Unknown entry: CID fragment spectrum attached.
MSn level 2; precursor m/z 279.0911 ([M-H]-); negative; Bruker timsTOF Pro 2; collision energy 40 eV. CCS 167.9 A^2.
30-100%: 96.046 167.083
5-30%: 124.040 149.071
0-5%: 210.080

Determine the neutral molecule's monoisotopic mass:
280.0979
Interpreted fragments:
210.080 C13H10N2O-, 167.083 C8H11N2O2-, 149.071 C8H9N2O-, 124.040 C6H6NO2-, 96.046 C5H6NO-
Interpret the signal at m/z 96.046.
C5H6NO-
Which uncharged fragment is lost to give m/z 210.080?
CH6ClO
Which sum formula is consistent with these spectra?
C14H17ClN2O2
How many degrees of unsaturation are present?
7
Substructures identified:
amide, lactam, benzene ring, aryl chloride
Annotation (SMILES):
CC(NC(=O)C1CCCC(=O)N1)c1ccccc1Cl
